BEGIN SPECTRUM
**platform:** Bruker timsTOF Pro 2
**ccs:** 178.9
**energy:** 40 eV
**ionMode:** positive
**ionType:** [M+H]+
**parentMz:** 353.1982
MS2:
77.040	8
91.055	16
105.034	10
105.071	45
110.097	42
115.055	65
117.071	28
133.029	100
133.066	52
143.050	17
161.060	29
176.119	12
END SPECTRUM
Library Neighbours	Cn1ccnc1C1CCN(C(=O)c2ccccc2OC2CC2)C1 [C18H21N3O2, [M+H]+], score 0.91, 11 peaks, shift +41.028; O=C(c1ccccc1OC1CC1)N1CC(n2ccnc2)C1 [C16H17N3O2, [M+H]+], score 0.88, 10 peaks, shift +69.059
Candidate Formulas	C20H24N4O2 (+2.8 ppm), C12H25F5N4O2 (+3.3 ppm), C12H28N6O4S (+4.7 ppm); 39 CHNOPSFCl formulas within 10 ppm
Formula	C20H24N4O2
Rdbe	11
Groups	amide; tertiary amine; benzene ring; pyrrolidine; pyrimidine
Smiles	CN(Cc1ncccn1)C1CCN(C(=O)c2ccccc2OC2CC2)C1
